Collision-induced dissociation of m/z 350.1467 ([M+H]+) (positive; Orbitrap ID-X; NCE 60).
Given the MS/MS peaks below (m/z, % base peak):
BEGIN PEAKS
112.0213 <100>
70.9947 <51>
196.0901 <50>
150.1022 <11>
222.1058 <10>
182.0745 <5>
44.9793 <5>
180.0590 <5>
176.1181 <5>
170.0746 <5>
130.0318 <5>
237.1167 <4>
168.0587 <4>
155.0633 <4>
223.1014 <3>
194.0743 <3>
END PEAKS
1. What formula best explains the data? C16H23N5S2
2. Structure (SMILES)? CCc1cc(N2CCN(Cc3csc(C)n3)CC2)nc(SC)n1
3. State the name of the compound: 4-ethyl-6-{4-[(2-methyl-1,3-thiazol-4-yl)methyl]piperazin-1-yl}-2-(methylsulfanyl)pyrimidine
